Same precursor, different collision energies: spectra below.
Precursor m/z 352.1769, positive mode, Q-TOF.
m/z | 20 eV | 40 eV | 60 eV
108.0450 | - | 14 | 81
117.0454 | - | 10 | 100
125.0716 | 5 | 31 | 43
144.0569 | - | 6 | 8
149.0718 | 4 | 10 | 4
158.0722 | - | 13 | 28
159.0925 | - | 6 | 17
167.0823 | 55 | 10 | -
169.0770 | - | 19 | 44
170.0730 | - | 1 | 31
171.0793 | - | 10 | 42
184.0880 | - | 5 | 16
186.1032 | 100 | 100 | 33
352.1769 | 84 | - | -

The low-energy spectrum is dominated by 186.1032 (C11H12N3+), the high-energy spectrum by 117.0454 (C7H5N2+).
What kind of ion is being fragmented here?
[M+H]+
What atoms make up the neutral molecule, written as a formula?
C19H21N5O2
Structure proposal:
CC(=O)NCc1cc(OC2CCN(c3nccc(C)c3C#N)C2)ccn1
